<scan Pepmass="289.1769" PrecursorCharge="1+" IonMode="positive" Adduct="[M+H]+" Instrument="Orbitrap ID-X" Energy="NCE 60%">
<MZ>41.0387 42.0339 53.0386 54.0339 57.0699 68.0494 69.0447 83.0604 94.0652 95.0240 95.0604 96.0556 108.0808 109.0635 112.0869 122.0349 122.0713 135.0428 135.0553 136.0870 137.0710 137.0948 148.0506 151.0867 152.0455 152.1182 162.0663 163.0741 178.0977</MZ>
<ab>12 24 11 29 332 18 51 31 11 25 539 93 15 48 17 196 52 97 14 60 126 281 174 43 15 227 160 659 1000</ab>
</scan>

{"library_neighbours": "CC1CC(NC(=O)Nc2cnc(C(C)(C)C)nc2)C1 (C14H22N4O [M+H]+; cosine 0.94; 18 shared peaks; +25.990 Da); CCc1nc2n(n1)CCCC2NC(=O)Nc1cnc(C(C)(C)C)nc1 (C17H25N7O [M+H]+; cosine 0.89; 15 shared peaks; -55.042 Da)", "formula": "C14H20N6O", "diagnostic_ions": "57.0699 = butyl cation", "groups": "urea, pyrazole, pyrimidine", "smiles": "Cn1cc(CNC(=O)Nc2cnc(C(C)(C)C)nc2)cn1"}
